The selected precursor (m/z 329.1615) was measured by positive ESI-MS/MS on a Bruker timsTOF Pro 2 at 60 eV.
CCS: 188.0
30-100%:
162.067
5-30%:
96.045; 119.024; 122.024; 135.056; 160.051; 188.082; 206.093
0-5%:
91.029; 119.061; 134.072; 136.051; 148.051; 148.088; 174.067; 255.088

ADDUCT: [M+H]+
FORMULA: C17H20N4O3
SMILES: O=C(Nc1ccc(N2CCOCC2)nc1)c1coc(C2CCC2)n1
